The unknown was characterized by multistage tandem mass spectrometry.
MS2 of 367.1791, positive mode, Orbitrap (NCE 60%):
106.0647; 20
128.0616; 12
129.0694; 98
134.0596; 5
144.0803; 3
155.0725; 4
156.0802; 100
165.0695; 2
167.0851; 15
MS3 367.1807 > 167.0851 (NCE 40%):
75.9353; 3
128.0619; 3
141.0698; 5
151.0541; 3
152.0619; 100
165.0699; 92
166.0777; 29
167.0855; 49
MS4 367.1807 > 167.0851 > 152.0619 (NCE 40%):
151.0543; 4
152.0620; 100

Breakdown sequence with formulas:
C25H23N2O+ -(C12H12N2O)-> C13H11+ -(CH3)-> C12H8+
Q: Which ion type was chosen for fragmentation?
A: [M+H]+
Q: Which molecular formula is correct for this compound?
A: C25H22N2O
Q: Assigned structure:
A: C(=O)(C(c1ccccc1)c1ccccc1)N1CCc2[nH]c3ccccc3c2C1
Q: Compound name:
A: 2,2-diphenyl-1-(1,3,4,5-tetrahydro-2H-pyrido[4,3-b]indol-2-yl)ethanone
